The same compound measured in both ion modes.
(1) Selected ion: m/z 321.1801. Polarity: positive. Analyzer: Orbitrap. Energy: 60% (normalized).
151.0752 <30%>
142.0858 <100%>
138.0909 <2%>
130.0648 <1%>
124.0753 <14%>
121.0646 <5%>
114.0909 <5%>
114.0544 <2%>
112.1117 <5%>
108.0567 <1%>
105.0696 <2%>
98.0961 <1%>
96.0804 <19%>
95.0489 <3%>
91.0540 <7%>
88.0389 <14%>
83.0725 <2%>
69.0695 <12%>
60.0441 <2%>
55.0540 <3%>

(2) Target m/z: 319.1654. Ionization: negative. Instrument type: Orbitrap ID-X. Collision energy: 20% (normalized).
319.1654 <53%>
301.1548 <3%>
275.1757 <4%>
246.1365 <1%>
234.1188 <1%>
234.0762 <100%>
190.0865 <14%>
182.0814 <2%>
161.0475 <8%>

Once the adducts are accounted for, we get 320.1728 from 321.1801 as [M+H]+, 320.1727 from 319.1654 as [M-H]-.
FORMULA	C17H24N2O4
FRAGMENTS	from the [M+H]+ precursor, 151.0752 C9H11O2+; 142.0858 C7H12NO2+; 124.0753 C7H10NO+; 96.0804 C6H10N+; 88.0389 C3H6NO2+
SMILES	CCOc1ccc(NC(=O)CC(C(=O)O)N2CCCCC2)cc1
